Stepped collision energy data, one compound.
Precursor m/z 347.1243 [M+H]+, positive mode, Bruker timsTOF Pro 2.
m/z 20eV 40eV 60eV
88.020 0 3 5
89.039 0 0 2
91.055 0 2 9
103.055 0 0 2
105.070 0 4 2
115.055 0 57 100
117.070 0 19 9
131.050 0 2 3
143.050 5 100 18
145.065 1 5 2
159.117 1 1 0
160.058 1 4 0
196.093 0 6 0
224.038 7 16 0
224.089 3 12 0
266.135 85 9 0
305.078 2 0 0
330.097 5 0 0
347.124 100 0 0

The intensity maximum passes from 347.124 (C15H21F2N2O3S+) at low energy to 115.055 (C9H7+) at high energy.
formula	C15H20F2N2O3S
smiles	C1CCc2cc(C(=O)N(CCC)CC(F)F)cc(S(N)(=O)=O)c21
